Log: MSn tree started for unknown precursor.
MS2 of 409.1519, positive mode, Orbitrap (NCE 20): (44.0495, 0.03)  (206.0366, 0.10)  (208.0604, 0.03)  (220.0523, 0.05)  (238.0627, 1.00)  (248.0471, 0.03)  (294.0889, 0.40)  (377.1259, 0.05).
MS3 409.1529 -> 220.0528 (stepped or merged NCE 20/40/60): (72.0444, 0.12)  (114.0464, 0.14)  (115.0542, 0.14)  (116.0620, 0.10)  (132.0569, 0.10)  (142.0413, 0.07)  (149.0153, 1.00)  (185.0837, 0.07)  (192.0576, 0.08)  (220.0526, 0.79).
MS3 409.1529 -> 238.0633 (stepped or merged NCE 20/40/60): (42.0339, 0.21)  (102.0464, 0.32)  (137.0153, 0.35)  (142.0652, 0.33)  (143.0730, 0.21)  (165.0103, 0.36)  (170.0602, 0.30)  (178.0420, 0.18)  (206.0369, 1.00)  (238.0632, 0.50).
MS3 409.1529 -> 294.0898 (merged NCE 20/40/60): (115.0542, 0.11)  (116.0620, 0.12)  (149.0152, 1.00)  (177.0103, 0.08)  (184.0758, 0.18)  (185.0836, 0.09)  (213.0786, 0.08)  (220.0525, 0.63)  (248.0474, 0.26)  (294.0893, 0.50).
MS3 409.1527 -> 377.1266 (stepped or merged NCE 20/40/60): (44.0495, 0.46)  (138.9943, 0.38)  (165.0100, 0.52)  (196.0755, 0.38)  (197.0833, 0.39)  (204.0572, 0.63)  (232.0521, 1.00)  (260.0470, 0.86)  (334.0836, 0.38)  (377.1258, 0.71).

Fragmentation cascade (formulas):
C20H26ClN2O5+ -(C8H15NO4)-> C12H11ClNO+
C20H26ClN2O5+ -(C8H13NO3)-> C12H13ClNO2+
C20H26ClN2O5+ -(C5H9NO2)-> C15H17ClNO3+
C20H26ClN2O5+ -(CH4O)-> C19H22ClN2O4+
- Which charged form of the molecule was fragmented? [M+H]+
- Formula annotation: C20H25ClN2O5
- Class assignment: Pyridines and derivatives / Hydropyridines
- Resolved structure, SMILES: CCOC(=O)C1=C(COCCN)NC(C)=C(C(=O)OC)C1c1ccccc1Cl
- Name: Levamlodipine
